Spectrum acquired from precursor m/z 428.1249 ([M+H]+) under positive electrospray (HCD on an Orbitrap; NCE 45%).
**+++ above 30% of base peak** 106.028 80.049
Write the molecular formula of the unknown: C19H20F3N3O3S. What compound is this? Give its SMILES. O=C(c1ccncc1)N1CCC(CNS(=O)(=O)c2ccc(C(F)(F)F)cc2)CC1.
